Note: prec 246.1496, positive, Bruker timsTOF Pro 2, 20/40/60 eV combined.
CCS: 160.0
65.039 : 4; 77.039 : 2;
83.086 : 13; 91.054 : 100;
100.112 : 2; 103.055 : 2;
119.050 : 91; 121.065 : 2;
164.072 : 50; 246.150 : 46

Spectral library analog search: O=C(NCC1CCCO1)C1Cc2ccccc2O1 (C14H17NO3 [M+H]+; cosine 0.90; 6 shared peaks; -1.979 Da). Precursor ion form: [M+H]+. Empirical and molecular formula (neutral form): C15H19NO2. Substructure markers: 91.054 = benzyl/tropylium; 77.039 = phenyl. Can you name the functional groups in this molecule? amide; benzene ring. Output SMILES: C1(NC(=O)C2Cc3ccccc3O2)CCCCC1.
